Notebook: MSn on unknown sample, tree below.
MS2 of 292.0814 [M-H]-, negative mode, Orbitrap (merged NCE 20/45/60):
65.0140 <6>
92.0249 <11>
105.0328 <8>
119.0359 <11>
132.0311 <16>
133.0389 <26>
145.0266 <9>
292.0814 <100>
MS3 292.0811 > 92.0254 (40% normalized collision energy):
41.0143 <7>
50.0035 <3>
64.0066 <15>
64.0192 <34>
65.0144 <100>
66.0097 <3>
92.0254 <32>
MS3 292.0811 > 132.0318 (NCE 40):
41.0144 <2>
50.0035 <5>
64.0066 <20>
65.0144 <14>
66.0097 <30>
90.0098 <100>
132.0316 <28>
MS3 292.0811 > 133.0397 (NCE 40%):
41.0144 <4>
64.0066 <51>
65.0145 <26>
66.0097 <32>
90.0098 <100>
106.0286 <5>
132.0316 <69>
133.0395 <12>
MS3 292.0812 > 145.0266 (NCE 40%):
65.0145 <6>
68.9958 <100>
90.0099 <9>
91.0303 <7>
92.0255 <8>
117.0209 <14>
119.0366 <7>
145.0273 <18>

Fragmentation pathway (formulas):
C13H9F3N5- -(C8H7F3)-> C5H2N5-
C13H9F3N5- -(C8H6F3)-> C5H3N5-
C13H9F3N5- -(C6H5N5)-> C7H4F3-
Best-fit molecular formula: C13H10F3N5
Top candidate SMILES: FC(F)(F)c1cccc(CNc2ncnc3[nH]ncc23)c1
